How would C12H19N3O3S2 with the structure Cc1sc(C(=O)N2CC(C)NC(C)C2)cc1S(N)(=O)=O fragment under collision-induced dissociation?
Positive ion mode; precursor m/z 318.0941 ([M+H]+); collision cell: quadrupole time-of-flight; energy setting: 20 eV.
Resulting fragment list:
idx,Mass,Relative intensity
1,113.1081,20
2,186.9525,29
3,203.9790,783
4,261.0373,345
5,301.0686,162
6,318.0954,999
Ion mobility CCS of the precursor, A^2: 179.9
